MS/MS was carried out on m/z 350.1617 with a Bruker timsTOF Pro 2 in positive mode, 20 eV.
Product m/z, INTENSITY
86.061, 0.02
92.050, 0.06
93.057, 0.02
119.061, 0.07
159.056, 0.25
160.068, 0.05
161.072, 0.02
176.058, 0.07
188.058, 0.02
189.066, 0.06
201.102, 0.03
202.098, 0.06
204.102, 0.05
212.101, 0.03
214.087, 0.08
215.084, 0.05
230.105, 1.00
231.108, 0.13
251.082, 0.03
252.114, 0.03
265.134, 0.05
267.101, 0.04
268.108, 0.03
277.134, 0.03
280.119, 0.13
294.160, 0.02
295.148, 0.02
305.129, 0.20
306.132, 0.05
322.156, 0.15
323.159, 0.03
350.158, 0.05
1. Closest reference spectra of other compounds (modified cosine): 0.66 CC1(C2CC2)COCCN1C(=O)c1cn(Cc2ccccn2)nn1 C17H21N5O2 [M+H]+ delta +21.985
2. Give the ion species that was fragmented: [M+H]+
3. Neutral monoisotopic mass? 349.1539
4. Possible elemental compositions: C19H19N5O2 (+1.6 ppm), C8H22ClF2N9O2 (-2.5 ppm), C10H25ClFN5O5 (+4.6 ppm), C13H23F4NO5 (+9.1 ppm); 55 CHNOPSFCl formulas within 10 ppm
5. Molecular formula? C19H19N5O2
6. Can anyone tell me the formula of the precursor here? C19H20N5O2+
7. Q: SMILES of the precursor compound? CCC1CN(C(=O)c2cn(Cc3ccccn3)nn2)c2ccccc2O1
